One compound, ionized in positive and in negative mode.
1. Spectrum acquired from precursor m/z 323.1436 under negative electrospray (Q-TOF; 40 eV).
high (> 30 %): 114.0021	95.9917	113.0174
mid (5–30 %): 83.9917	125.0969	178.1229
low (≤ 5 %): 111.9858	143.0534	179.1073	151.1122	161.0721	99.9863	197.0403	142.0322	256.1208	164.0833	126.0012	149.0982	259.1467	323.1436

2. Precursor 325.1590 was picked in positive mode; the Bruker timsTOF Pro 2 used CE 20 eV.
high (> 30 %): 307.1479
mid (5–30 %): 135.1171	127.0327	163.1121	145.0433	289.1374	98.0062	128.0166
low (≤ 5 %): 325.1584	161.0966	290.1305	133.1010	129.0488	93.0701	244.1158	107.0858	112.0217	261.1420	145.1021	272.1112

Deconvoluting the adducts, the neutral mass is 324.1509 from 323.1436 as [M-H]-; 324.1517 from 325.1590 as [M+H]+.
Formula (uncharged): C16H24N2O3S
Which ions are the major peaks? from the [M+H]+ precursor, 307.1479 C16H23N2O2S+, 163.1121 C11H15O+, 145.0433 C5H9N2OS+, 135.1171 C10H15+, 127.0327 C5H7N2S+
Structure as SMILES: O=C(NCc1nc(CO)cs1)C1CC(O)(C2CCCCC2)C1
Exam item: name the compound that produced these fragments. 3-cyclohexyl-3-hydroxy-N-{[4-(hydroxymethyl)-1,3-thiazol-2-yl]methyl}cyclobutane-1-carboxamide
